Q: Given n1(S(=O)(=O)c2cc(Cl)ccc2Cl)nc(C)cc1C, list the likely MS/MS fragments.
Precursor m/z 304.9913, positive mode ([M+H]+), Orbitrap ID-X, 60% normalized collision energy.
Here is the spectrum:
{"peakList": {"172.9669": 1.000,"162.9712": 0.191,"108.9838": [0.153, "C6H2Cl+"],"95.0602": [0.145, "C5H7N2+"],"144.9607": [0.126, "C6H3Cl2+"],"128.0022": 0.115,"126.9944": 0.092,"86.9630": 0.081,"96.0681": [0.079, "C5H8N2+"],"145.0051": 0.031,"84.9838": 0.024,"132.9606": 0.021}}
